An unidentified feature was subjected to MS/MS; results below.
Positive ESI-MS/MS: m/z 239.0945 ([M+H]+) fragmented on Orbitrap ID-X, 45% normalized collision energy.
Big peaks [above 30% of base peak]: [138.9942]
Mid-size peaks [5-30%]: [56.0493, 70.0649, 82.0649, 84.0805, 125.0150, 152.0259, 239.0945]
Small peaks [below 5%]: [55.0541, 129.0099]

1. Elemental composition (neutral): C12H15ClN2O
2. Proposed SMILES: C1NCCC1CNC(=O)c1cccc(Cl)c1
3. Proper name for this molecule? 3-Chloro-N-(pyrrolidin-3-ylmethyl)benzamide
